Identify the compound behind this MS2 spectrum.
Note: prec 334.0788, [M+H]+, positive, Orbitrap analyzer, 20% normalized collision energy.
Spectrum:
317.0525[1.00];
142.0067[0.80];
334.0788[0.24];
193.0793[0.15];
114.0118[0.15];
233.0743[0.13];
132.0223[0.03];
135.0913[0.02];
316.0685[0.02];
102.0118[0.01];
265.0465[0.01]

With [M+H]+ as the ion type, we get M = 334.0788 - 1.0073 = 333.0715.
Mass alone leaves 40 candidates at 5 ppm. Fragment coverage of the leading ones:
C13H17ClFN3O2S +0.4 ppm, 100%
C14H15N5OS2 -0.8 ppm, 100%
C12H17FN3O3PS +0.9 ppm, 100%
C8H14F3N5O4S -1.0 ppm, 100%
C11H16FN5O2S2 -4.3 ppm, 100%
Parsimony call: C14H15N5OS2 (-0.8 ppm, RDBE 10) beats C8H14F3N5O4S, which covers the fragments equally but needs more heteroatom kinds.
Here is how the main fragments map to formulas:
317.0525 C14H13N4OS2+, loss of ammonia (H3N)
233.0743 C12H13N2OS+, loss of C2H3N3S
193.0793 C10H13N2S+, loss of C4H3N3OS
142.0067 C4H4N3OS+, loss of C10H12N2S
114.0118 C3H4N3S+, loss of C11H12N2OS
Cleaved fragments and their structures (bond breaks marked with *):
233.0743 *CC(=O)Nc1sc2c(c1C#N)CCC(C)C2
193.0793 *Nc1sc2c(c1C#N)CCC(C)C2
142.0067 *C(=O)CSc1ncn[nH]1
114.0118 *CSc1ncn[nH]1
Compound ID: N-(3-cyano-6-methyl-4,5,6,7-tetrahydro-1-benzothiophen-2-yl)-2-(4H-1,2,4-triazol-3-ylsulfanyl)acetamide; molecular formula C14H15N5OS2; SMILES CC1CCc2c(sc(NC(=O)CSc3ncn[nH]3)c2C#N)C1
